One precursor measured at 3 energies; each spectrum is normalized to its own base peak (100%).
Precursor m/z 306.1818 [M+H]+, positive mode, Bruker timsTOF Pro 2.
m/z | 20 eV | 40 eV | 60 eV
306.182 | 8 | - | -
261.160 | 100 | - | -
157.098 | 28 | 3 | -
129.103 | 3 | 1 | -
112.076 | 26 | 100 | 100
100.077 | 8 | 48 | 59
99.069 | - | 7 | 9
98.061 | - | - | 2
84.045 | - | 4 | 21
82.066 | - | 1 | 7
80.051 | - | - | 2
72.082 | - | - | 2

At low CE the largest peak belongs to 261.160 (C15H21N2O2+); by high CE, 112.076 (C6H10NO+) is largest.
fragments: 261.160 C15H21N2O2+; 157.098 C7H13N2O2+; 112.076 C6H10NO+; 100.077 C5H10NO+; 84.045 C4H6NO+
formula: C16H23N3O3
smiles: CCc1cccc(NC(=O)CN2CCOC(C)C2C(N)=O)c1
